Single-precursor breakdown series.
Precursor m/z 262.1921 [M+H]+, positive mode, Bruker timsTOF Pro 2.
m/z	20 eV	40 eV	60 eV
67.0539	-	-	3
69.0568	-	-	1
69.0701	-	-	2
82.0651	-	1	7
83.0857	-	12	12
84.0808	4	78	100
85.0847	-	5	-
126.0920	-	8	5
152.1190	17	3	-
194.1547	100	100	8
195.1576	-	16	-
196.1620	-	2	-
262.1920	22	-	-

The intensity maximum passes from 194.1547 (C12H20NO+) at low energy to 84.0808 (C5H10N+) at high energy.
Fragments: 194.1547 C12H20NO+, 152.1190 C8H14N3+, 84.0808 C5H10N+, 83.0857 C6H11+
Formula: C15H23N3O
Name: 2-cyclopentyl-1-{2-[(1H-pyrazol-1-yl)methyl]pyrrolidin-1-yl}ethan-1-one
Smiles: O=C(CC1CCCC1)N1CCCC1Cn1cccn1
